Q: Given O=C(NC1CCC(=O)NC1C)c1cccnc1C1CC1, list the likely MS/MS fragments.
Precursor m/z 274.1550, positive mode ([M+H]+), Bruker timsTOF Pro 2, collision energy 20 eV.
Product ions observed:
[112.076 11; 118.066 8; 146.061 100; 163.088 24; 187.087 2; 256.143 9; 257.128 2; 274.155 57]
Collision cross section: 166.5
